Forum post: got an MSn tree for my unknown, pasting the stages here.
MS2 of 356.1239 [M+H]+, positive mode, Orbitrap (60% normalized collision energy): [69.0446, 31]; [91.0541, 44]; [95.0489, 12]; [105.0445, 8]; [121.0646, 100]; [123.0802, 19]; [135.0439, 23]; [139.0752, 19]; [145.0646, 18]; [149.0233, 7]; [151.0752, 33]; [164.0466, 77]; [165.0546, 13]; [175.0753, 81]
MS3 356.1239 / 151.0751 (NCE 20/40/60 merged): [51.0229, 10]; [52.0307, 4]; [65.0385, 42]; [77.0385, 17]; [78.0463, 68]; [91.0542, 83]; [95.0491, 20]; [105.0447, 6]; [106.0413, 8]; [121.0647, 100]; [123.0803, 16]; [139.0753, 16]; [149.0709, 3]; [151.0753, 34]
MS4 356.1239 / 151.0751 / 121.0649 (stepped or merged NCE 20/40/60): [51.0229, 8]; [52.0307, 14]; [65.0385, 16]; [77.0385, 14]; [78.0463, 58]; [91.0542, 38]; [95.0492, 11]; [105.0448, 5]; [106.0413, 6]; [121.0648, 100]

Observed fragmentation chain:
C18H18N3O5+, minus C9H7N3O3 gives C9H11O2+, minus CH2O gives C8H9O+
FORMULA: C18H17N3O5
SMILES: o1nc(C)nc1-c1cccn(CC(=O)c2cc(OC)ccc2OC)c1=O
